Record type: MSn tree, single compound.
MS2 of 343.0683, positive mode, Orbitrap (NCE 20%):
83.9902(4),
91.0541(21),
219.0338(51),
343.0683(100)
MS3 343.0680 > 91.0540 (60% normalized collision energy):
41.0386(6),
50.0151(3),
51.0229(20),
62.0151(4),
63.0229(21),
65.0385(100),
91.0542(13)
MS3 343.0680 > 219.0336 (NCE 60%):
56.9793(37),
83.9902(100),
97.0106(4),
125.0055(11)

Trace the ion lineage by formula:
C16H15N4OS2+ -(C9H8N4OS2)-> C7H7+
C16H15N4OS2+ -(C7H8S)-> C9H7N4OS+
1. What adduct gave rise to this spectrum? [M+H]+
2. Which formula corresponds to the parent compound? C16H14N4OS2
3. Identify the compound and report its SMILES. Cc1occc1-c1nn2c(CSCc3ccccc3)nnc2s1
